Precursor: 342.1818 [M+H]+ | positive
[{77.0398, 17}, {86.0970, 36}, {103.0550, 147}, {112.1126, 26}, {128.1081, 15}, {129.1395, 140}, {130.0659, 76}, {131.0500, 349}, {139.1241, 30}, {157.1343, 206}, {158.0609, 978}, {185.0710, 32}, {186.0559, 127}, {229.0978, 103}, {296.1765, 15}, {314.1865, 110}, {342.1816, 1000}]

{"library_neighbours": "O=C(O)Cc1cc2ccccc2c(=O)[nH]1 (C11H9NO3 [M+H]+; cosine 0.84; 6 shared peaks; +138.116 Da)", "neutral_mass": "341.1739", "candidate_formulas": "C13H29Cl2N5O (-1.2 ppm), C19H23N3O3 (+1.7 ppm), C19H26ClF2N (+6.9 ppm), C15H29ClFNO4 (-7.0 ppm), C13H28ClN3O5 (+8.1 ppm); 40 CHNOPSFCl formulas within 10 ppm", "formula": "C19H23N3O3", "fragments": "158.0609 C10H8NO+; 157.1343 C8H17N2O+; 129.1395 C7H17N2+", "smiles": "c1ccc2c(=O)[nH]c(CC(=O)N3CCNC(=O)C3CC(C)C)cc2c1", "instrument": "Bruker timsTOF Pro 2", "collision_energy": "stepped 20/40/60 eV", "ccs": "183.7"}
